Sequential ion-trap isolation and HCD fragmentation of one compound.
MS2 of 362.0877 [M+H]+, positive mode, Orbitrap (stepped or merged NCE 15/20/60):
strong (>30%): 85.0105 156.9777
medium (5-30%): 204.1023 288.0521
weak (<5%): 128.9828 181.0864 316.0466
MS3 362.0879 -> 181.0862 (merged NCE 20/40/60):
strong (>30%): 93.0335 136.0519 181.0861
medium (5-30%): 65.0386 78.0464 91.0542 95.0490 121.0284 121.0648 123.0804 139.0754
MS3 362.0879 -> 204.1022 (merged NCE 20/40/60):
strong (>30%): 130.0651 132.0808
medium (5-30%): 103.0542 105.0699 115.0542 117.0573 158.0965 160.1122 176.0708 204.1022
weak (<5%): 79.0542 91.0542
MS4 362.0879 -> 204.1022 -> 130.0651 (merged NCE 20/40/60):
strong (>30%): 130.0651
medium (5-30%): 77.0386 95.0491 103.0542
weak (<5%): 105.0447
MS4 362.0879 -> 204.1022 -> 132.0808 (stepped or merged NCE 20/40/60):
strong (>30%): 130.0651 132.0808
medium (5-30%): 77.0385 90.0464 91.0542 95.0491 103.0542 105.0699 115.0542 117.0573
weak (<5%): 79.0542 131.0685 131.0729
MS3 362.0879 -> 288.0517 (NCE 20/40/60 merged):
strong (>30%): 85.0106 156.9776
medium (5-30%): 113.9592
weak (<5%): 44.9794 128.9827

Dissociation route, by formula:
C18H20NO3S2+ -(C6H6OS2)-> C12H14NO2+ -(C3H6O2)-> C9H8N+
C18H20NO3S2+ -(C6H6OS2)-> C12H14NO2+ -(C3H4O2)-> C9H10N+
C18H20NO3S2+ -(C3H6O2)-> C15H14NOS2+
{"formula": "C18H19NO3S2", "smiles": "CCOC(=O)C1Cc2ccccc2CN1C(=O)c1ccc(SC)s1"}
